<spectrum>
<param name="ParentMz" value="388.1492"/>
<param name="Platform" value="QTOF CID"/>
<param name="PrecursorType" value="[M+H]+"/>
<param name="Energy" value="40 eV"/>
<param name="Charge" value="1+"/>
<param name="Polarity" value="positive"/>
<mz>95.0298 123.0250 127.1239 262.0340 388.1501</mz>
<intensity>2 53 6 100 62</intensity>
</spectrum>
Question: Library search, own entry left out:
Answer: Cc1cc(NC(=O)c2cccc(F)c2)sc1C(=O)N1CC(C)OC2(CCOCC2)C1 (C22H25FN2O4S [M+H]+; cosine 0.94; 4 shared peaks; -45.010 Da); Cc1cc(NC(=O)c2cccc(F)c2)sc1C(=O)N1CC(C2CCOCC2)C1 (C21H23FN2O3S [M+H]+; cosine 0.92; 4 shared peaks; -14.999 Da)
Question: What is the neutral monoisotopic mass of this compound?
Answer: 387.1417
Question: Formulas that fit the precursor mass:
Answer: C20H19F6N (-0.6 ppm), C20H22FN3O2S (+0.6 ppm), C14H24F3N3O4S (-5.3 ppm), C16H28ClF2NO3S (-7.0 ppm); 110 CHNOPSFCl formulas within 10 ppm
Question: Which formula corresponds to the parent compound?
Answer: C20H22FN3O2S
Question: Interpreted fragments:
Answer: 262.0340 C13H9FNO2S+, 127.1239 C7H15N2+, 123.0250 C7H4FO+
Question: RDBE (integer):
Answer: 11
Question: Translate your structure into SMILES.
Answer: Cc1cc(NC(=O)c2cccc(F)c2)sc1C(=O)N1CC2CN(C)CC2C1
